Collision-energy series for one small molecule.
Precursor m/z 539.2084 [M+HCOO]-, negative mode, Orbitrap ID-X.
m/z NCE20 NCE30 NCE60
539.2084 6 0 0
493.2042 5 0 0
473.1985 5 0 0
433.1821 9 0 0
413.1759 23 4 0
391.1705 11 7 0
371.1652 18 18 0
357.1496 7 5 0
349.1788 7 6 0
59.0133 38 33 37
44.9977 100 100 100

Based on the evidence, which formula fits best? C26H32F2O7. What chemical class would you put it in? Steroids and steroid derivatives / Pregnane steroids. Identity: Diflorasone diacetate. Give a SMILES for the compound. C1(O)CC2(C)C(CC(C)C2(OC(C)=O)C(=O)COC(C)=O)C2CC(F)C3=CC(=O)C=CC3(C)C12F.
